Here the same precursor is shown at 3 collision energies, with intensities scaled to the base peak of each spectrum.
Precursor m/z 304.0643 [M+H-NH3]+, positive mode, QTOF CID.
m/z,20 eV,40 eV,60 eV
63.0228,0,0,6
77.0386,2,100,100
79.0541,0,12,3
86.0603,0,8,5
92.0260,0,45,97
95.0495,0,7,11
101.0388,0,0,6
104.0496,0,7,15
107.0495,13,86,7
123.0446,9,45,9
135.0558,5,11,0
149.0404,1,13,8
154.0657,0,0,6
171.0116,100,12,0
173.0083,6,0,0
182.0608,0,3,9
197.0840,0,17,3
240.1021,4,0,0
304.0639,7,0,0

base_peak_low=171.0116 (C7H7O3S+); base_peak_high=77.0386 (C6H5+)
Formula: C15H16N2O4S
Smiles: COc1ccc(S(=O)(=O)N(C)c2ccccc2C(N)=O)cc1
Name: 2-(N-methyl-4-methoxybenzenesulfonamido)benzamide
